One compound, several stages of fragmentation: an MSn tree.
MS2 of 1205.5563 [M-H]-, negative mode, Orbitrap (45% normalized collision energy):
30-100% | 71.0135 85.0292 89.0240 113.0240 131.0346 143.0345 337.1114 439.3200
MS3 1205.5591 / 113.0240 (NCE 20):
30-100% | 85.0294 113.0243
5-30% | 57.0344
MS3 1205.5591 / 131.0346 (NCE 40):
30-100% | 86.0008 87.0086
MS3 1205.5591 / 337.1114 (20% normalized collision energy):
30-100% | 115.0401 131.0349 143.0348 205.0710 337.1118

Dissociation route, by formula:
C57H89O27-, minus C52H84O24 gives C5H5O3-
C57H89O27-, minus C52H82O23 gives C5H7O4-
C57H89O27-, minus C44H68O17 gives C13H21O10-
1. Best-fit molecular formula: C57H90O27
2. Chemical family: Terpene glycosides
3. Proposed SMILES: CC1OC(OC2C(OC(=O)C34CCC(C)(C)CC3C3=CCC5C6(C)CC(O)C(OC7OC(CO)C(O)C(O)C7OC7OCC(O)C(O)C7O)C(C)(C(=O)O)C6CCC5(C)C3(C)CC4)OCC(O)C2O)C(O)C(O)C1OC1OCC(O)C(O)C1O
